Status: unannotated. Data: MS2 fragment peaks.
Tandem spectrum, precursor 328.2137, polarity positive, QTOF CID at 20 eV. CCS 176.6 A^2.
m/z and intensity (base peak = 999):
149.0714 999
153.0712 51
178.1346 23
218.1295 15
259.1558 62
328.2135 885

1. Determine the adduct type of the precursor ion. [M+H]+
2. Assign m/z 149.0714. C8H9N2O+
3. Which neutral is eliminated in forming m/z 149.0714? C10H17N3
4. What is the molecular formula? C18H25N5O
5. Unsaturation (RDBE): 9
6. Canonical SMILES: Cc1nn(C)c(C)c1C1CCCN1C(=O)c1ccc(N(C)C)nc1
